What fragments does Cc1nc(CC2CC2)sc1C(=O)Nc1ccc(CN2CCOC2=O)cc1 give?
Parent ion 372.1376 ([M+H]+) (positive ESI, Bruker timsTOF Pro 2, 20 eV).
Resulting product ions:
strong (>30%): 180.0482 [C9H10NOS+] 285.1059 [C16H17N2OS+] 372.1378 [C19H22N3O3S+]
medium (5-30%): 100.0400 [C4H6NO2+]
CCS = 183.9
